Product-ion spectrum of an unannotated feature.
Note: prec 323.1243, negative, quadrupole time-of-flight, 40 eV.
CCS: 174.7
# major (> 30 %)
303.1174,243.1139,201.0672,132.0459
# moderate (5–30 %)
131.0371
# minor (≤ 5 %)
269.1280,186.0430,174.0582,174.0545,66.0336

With [M-H]- as the ion type, we get M = 323.1243 + 1.0073 = 324.1316.
Entry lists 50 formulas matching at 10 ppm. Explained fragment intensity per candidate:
C9H21FN8S2 +0.4 ppm, 96%
C11H16F4N6O -1.8 ppm, 99%
C16H21FN2O2S +2.5 ppm, 100%
C11H22ClFN6S +5.1 ppm, 96%
C9H18F2N8OS +7.2 ppm, 99%
Fragment-based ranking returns C16H21FN2O2S; error = +2.5 ppm, RDBE = 7.
Key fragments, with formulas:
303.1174 C16H19N2O2S-, loss of hydrogen fluoride (FH)
243.1139 C14H15N2O2-, loss of C2H5FS
201.0672 C11H9N2O2-, loss of C5H11FS
132.0459 C8H6NO-, loss of C8H14FNOS
131.0371 C8H5NO-, loss of C8H15FNOS
Which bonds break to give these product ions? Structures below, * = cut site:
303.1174 *c1ccc(C(=O)N2CCSC(C(C)C)C2)cc1NC(C)=O
132.0459 *c1ccc(*)c(NC(C)=O)c1
131.0371 *c1ccc(*)c(NC(C)=O)c1
What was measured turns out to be CC(=O)Nc1cc(C(=O)N2CCSC(C(C)C)C2)ccc1F, i.e. C16H21FN2O2S.
Stereochemistry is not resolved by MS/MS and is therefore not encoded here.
